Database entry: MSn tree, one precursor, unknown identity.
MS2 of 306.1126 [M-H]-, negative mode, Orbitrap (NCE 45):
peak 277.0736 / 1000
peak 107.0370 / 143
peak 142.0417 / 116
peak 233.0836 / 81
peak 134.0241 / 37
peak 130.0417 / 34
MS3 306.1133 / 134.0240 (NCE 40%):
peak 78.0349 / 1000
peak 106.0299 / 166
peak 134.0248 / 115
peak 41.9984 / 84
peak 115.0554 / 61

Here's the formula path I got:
C19H16NO3-, minus C12H12O gives C7H4NO2-
FORMULA	C19H17NO3
SMILES	CCOc1ccc(NC(=O)c2cc3ccccc3cc2O)cc1
